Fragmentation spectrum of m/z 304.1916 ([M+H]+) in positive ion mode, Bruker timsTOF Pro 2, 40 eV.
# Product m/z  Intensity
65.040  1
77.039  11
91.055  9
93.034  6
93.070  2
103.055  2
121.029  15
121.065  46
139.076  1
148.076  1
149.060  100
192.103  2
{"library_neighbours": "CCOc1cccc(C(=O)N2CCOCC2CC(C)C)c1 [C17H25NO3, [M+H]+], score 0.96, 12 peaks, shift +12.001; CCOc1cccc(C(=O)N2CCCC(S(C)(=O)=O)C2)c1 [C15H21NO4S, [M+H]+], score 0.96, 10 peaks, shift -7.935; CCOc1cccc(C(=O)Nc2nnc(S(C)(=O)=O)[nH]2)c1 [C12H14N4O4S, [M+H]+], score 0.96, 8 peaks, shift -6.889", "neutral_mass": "303.1834", "candidate_formulas": "C18H25NO3 (+2.9 ppm), C8H23F2N7O3 (+4.2 ppm), C16H22FN5 (-5.3 ppm), C11H22FN7O2 (+8.0 ppm), C15H29NO3S (-8.2 ppm); 12 CHNOPSFCl formulas within 10 ppm", "formula": "C18H25NO3", "fragments": "149.060 C9H9O2+; 121.065 C8H9O+; 121.029 C7H5O2+", "rdbe": "7", "groups": "amide; benzene ring; morpholine", "smiles": "CCOc1cccc(C(=O)N2CCOCC2CC2CCC2)c1", "name": "3-(cyclobutylmethyl)-4-(3-ethoxybenzoyl)morpholine"}
